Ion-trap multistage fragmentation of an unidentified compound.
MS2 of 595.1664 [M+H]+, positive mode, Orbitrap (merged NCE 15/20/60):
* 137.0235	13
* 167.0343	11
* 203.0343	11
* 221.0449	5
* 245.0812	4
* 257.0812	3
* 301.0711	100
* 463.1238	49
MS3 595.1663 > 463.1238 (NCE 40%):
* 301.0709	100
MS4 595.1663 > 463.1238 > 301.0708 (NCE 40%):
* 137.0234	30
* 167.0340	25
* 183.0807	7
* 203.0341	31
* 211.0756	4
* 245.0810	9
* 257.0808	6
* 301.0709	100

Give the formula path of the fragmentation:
C27H31O15+ -(C5H8O4)-> C22H23O11+ -(C6H10O5)-> C16H13O6+
Best-fit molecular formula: C27H30O15. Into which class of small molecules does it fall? Phenylpropanoids and polyketides > Coumarins and derivatives > Coumarin glycosides. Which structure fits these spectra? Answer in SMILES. COc1cc(OC2OC(COC3OCC(O)(CO)C3O)C(O)C(O)C2O)c2c(-c3ccc(O)c(O)c3)cc(=O)oc2c1.
